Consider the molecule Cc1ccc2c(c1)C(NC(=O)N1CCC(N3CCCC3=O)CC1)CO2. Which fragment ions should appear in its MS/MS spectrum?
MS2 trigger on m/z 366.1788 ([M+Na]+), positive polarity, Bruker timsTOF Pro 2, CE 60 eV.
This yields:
peak,mass,norm. int.,assignment
1,133.0771,100,C8H9N2+
2,105.0334,60,C7H5O+
3,161.0720,46,C9H9N2O+
4,77.0387,35,C6H5+
5,92.0492,35,C6H6N+
6,133.0277,16,
7,104.0255,16,
8,106.0412,9,
9,162.0805,7,C9H10N2O+
10,131.0605,4,C8H7N2+
11,118.0516,4,
12,91.0550,4,C7H7+
13,118.0538,4,C7H6N2+
14,76.0322,4,C6H4+
15,133.0403,4,C7H5N2O+
16,132.0687,4,C8H8N2+
Collision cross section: 176.9
